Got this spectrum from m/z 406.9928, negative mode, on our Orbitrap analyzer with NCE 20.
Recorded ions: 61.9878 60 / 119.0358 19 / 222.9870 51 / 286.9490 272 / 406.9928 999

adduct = [M-H]-
formula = C14H13BrN6O2S
smiles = CCc1cc(S(=O)(=O)Nc2ncnn2-c2ncccn2)ccc1Br
